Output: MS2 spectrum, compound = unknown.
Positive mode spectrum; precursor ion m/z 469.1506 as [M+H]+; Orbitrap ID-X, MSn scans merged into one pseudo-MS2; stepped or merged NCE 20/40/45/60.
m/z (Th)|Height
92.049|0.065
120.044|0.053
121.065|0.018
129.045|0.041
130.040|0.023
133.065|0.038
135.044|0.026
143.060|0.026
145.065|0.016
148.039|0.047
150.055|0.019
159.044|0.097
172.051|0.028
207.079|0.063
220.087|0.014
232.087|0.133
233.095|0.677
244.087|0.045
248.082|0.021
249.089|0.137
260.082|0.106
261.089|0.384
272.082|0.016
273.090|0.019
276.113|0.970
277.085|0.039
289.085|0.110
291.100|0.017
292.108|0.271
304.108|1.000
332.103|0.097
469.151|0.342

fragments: 304.108 C18H14N3O2+; 292.108 C17H14N3O2+; 276.113 C17H14N3O+; 260.082 C16H10N3O+; 232.087 C15H10N3+
formula: C26H20N4O5
class: Organoheterocyclic compounds > Diazines > Pyrimidines and pyrimidine derivatives
smiles: COc1ccc(-c2cc(=O)n3c4ccccc4n(CC(=O)Nc4ccc5c(c4)OCO5)c3n2)cc1
